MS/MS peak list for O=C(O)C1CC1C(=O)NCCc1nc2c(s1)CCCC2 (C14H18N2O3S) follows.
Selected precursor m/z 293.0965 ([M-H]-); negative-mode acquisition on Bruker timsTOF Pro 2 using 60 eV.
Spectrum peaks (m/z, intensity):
{84.0452, 7%} / {97.0107, 7%} / {99.0263, 7%} / {124.0230, 100%} / {150.0377, 13%} / {152.0542, 52%}
Collision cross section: 166.8
